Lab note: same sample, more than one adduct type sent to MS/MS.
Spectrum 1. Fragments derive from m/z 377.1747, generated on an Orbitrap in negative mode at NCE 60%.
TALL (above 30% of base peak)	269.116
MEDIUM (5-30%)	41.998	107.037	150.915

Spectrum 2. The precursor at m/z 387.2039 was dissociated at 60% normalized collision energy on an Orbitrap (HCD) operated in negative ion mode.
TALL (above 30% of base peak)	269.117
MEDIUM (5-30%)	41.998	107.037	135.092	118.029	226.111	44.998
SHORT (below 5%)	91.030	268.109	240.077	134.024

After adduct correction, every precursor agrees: 342.2053 from 377.1747 as [M+Cl]-, 342.2057 from 387.2039 as [M+HCOO]-.
{"formula": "C19H26N4O2", "fragments": "from the [M+Cl]- precursor, 41.998 CNO-", "smiles": "CN(C)CCOc1ccc(NC(=O)c2n[nH]c3c2CCCCC3)cc1"}
